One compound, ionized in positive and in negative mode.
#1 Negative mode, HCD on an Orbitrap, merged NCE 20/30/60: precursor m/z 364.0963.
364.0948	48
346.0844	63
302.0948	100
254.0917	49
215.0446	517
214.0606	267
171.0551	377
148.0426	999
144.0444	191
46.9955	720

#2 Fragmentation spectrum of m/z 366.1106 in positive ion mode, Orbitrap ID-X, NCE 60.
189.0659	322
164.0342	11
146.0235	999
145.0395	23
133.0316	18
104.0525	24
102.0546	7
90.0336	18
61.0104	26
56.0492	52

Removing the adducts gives 365.1036 from 364.0963 as [M-H]-; 365.1033 from 366.1106 as [M+H]+.
Top-ranked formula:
C16H19N3O5S
Peak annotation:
from the [M+H]+ precursor, 189.0659 C10H9N2O2+; 146.0235 C8H4NO2+; 56.0492 C3H6N+
Structure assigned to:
EiM07-17664
Can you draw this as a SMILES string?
CSCCC(NC(=O)C(C)n1c(=O)[nH]c2ccccc2c1=O)C(=O)O
